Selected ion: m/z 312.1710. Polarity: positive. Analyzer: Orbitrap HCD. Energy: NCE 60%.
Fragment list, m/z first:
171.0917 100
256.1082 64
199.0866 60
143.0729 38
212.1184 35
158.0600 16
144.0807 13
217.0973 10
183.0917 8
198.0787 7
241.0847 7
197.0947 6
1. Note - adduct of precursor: [M+H]+
2. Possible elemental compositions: C18H21N3O2 (+1.1 ppm), C12H27Cl2N5 (-2.0 ppm), C8H22FN9OS (-4.8 ppm); 14 CHNOPSFCl formulas within 5 ppm
3. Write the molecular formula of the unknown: C18H21N3O2
4. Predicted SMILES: Cn1c(=O)c2c(-c3ccccc3)n(C(C)(C)C)cc2n(C)c1=O
